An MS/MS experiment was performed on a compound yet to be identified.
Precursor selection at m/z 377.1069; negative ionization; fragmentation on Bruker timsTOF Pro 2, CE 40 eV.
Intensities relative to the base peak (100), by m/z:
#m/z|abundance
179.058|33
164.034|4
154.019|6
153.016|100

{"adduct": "[M-H]-", "formula": "C17H16F2N4O4", "smiles": "Cn1c(=O)c2c(ncn2CCOC(=O)Cc2cccc(F)c2F)n(C)c1=O"}
